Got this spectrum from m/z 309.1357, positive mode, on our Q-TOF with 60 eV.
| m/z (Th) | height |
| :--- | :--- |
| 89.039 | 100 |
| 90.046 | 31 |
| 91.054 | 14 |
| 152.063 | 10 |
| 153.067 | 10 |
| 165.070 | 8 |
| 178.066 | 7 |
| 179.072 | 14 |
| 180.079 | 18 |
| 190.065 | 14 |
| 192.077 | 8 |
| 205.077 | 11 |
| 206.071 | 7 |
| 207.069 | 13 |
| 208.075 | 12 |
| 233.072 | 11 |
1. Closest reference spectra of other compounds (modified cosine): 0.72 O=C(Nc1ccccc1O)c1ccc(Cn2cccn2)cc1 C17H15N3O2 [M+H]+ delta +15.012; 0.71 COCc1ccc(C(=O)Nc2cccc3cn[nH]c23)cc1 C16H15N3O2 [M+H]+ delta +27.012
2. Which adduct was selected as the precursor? [M+H]+
3. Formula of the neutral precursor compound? C17H16N4O2
4. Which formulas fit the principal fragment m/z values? 208.075 C14H10NO+, 190.065 C14H8N+, 179.072 C13H9N+, 178.066 C13H8N+, 91.054 C7H7+, 90.046 C7H6+, 89.039 C7H5+
5. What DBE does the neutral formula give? 12
6. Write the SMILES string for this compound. COCc1cccc(C(=O)Nc2cccc(-c3nnc[nH]3)c2)c1
